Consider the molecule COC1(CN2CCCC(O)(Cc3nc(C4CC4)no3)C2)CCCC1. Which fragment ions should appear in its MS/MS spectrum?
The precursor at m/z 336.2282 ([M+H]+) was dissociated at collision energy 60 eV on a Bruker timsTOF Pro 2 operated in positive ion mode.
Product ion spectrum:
above 30% of base peak: 180.1394 112.0767 81.0705 79.0548
5-30%: 96.0814 176.1442 110.0973 162.1288 100.0762 138.0922 94.0662 77.0392 134.0974 120.0819 108.0816 82.0657 160.1130
below 5%: 80.0501 178.1595 148.1127
